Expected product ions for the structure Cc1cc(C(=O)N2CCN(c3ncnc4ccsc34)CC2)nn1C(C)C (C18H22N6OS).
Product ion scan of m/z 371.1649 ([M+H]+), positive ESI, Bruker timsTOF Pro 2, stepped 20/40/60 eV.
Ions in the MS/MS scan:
<peak mz="371.1656" i="100"/> <C18H23N6OS+> | <peak mz="109.0399" i="91"/> <C5H5N2O+> | <peak mz="151.0869" i="52"/> <C8H11N2O+> | <peak mz="178.0979" i="12"/> <C9H12N3O+> | <peak mz="220.1449" i="7"/> <C12H18N3O+> | <peak mz="178.0437" i="3"/> <C8H8N3S+> | <peak mz="194.1293" i="2"/> <C10H16N3O+>.
CCS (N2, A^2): 193.5
